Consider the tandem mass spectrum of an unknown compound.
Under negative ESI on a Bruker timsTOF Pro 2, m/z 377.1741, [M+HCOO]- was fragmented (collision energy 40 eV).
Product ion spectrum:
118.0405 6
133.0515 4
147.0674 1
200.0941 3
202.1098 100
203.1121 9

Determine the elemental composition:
C16H21FN6O
In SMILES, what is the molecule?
N(c1ccc2nccn2n1)C1CCN(C(=O)NC2CCC(F)C2)C1
